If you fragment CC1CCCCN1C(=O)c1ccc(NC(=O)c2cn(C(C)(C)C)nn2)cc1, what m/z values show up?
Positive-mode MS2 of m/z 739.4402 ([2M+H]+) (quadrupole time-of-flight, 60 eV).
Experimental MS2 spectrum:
[126.0918, 0.03], [159.0558, 0.03], [187.0508, 0.09], [215.0572, 0.07], [229.1337, 0.11], [245.1293, 0.05], [258.1604, 0.16], [271.1193, 0.05], [286.1558, 0.04], [314.1620, 1.00], [370.2242, 0.19]
Ion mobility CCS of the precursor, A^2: 293.3
